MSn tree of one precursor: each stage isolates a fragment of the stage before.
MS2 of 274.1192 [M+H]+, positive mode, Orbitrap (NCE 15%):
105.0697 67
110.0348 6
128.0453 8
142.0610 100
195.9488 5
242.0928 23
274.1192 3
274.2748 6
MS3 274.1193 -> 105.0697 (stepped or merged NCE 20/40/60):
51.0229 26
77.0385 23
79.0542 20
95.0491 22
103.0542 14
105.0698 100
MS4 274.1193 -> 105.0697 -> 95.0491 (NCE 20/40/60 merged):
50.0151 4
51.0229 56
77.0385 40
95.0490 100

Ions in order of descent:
C14H16N3O3+ -(C6H7N3O3)-> C8H9+
formula	C14H15N3O3
name	methyl 4-[(2S)-2-phenylpropanamido]-1H-pyrazole-3-carboxylate
smiles	COC(=O)c1[nH]ncc1NC(=O)C(C)c1ccccc1
